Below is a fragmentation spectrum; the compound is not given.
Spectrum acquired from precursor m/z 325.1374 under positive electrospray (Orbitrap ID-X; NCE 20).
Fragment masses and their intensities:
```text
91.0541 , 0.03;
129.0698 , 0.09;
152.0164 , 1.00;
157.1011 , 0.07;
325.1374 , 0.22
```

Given [M+H]+, one obtains M = 325.1374 - 1.0073 = 324.1301 Da.
5 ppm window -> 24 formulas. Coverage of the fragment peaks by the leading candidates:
C19H20N2OS +1.5 ppm, 100%
C16H21FN2O2S -2.0 ppm, 100%
C9H18F2N8OS +2.7 ppm, 100%
C14H15F3N6 -2.8 ppm, 16%
C24H17F -4.0 ppm, 16%
Rather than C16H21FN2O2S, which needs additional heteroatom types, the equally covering C19H20N2OS is selected (+1.5 ppm, RDBE 11).
Fragment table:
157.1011 C12H13+, loss of C7H8N2OS
152.0164 C7H6NOS+, loss of C12H15N
129.0698 C10H9+, loss of C9H12N2OS
91.0541 C7H7+, loss of C12H14N2OS; benzyl/tropylium
Putative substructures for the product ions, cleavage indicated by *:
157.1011 *CC1(C*)CC(c2ccccc2)C1
152.0164 *C(=O)c1cccnc1SC
129.0698 *C1(*)CC(c2ccccc2)C1
91.0541 *C(*)c1ccccc1
Answer: C19H20N2OS, C1N(C(=O)c2cccnc2SC)CC12CC(c1ccccc1)C2
